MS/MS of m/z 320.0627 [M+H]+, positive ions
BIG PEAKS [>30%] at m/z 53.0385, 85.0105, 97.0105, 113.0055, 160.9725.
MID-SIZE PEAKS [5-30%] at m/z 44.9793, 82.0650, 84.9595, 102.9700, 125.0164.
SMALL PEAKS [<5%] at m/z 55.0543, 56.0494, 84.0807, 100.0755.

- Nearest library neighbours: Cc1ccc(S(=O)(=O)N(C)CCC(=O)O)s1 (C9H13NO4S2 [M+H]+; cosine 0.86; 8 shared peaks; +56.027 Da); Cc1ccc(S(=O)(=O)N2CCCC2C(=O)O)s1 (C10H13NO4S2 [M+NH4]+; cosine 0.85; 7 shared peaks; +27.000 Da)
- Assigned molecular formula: C12H17NO5S2
- The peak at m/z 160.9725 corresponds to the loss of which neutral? C7H13NO3
- Substructure-indicative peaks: 84.0807 = tetrahydropyridinium (piperidine type)
- Write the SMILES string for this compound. Cc1ccsc1S(=O)(=O)N1CCC(OCC(=O)O)CC1
- MS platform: Orbitrap ID-X
- Collision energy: 60% (normalized)
